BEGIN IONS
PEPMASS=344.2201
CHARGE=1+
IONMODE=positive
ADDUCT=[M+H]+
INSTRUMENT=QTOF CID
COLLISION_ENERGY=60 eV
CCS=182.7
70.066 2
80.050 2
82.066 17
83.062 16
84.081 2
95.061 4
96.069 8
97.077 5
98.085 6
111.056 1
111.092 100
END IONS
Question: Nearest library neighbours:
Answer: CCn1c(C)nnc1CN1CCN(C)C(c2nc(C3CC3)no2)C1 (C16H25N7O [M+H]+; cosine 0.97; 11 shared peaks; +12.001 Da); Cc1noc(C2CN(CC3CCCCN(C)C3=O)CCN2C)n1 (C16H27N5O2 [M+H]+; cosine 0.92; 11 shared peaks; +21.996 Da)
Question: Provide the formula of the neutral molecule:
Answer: C17H25N7O
Question: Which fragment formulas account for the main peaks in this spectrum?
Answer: 111.092 C6H11N2+, 98.085 C5H10N2+, 97.077 C5H9N2+, 96.069 C5H8N2+, 95.061 C5H7N2+, 82.066 C5H8N+
Question: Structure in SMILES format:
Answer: Cc1nnc(CN2CCN(C)C(c3nc(C4CC4)no3)C2)n1C1CC1
